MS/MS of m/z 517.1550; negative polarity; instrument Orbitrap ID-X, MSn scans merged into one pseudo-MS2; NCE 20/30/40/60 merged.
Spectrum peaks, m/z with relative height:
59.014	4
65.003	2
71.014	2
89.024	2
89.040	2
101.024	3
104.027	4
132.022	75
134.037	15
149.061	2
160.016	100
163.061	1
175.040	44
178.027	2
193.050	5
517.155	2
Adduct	[M-H]-
Formula	C22H30O14
Fragments	193.050 C10H9O4-; 175.040 C10H7O3-; 160.016 C9H4O3-; 134.037 C8H6O2-; 132.022 C8H4O2-
Np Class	Shikimates and Phenylpropanoids; Phenylpropanoids (C6-C3)
Name	Sibiricose A5
Smiles	C1(OC(=O)C=Cc2ccc(O)c(OC)c2)C(O)C(CO)OC1(CO)OC1OC(CO)C(O)C(O)C1O
